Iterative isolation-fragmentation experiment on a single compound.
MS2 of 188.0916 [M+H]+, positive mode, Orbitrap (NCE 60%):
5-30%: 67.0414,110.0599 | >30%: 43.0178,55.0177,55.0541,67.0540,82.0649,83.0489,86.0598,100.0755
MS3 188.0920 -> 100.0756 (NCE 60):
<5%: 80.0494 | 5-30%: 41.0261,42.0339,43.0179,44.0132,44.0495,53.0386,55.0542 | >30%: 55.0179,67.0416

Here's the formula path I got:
C8H14NO4+ -(C3H4O3)-> C5H10NO+
Suggest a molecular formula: C8H13NO4
Give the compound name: Alaremycin 2
Annotated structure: CC(=O)NC(C)C(=O)CCC(=O)O
